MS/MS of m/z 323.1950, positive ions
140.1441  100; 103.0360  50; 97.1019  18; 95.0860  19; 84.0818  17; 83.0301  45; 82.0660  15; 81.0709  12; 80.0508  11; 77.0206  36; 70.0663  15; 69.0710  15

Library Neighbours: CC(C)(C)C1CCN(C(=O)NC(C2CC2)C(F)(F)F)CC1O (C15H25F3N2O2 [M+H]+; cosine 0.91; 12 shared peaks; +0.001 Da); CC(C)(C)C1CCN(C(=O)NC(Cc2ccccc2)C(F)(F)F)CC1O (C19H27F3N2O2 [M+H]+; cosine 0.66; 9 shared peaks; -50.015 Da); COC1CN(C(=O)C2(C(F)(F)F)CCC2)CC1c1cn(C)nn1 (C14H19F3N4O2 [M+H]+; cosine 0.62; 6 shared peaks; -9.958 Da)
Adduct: [M+H]+
Formula: C15H25F3N2O2
Precursor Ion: C15H26F3N2O2+
Smiles: CC(C)(C)C1CCN(C(=O)NCC2(C(F)(F)F)CC2)CC1O
Instrument: Bruker timsTOF Pro 2
Collision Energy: 60 eV
